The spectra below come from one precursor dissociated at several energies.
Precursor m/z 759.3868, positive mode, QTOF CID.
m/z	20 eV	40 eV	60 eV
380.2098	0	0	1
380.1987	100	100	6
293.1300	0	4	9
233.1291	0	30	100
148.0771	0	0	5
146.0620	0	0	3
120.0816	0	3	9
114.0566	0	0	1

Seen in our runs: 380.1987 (C22H26N3O3+) tops the low-energy scan, 233.1291 (C13H17N2O2+) tops the high-energy scan.
Adduct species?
[2M+H]+
What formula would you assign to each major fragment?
380.1987 C22H26N3O3+, 233.1291 C13H17N2O2+
Best-fit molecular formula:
C22H25N3O3
Putative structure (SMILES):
O1CCN(C(=O)c2cccc(NCC(=O)N3CCc4ccccc43)c2C)CC1
